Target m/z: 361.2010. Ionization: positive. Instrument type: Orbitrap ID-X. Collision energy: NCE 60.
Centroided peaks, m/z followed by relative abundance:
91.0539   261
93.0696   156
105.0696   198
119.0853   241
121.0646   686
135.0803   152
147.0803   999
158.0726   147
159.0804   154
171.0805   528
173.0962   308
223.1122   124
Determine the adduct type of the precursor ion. [M+H]+. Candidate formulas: C21H28O5 (+0.1 ppm), C19H30F2O2S (+0.7 ppm), C11H30Cl2N8O (+4.9 ppm); 25 CHNOPSFCl formulas within 5 ppm. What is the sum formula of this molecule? C21H28O5. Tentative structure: C12CCC(O)(C(=O)CO)C1(C)CC(O)C1C2CCC2=CC(=O)C=CC21C. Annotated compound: prednisolone.
